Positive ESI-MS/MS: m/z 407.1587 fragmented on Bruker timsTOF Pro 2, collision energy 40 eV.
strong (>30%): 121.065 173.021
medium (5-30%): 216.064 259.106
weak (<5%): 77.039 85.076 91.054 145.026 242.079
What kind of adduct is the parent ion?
[M+H]+
Which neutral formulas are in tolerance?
C23H25ClF2O2 (+0.8 ppm), C21H21F3N2O3 (+2.5 ppm), C14H29F2N2O5PS (+2.8 ppm), C12H27FN4O8S (-4.8 ppm); 158 CHNOPSFCl formulas within 10 ppm
Identify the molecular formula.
C21H21F3N2O3
2D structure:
COc1ccc(CC(=O)N2CCN(C(=O)c3ccc(C(F)(F)F)cc3)CC2)cc1
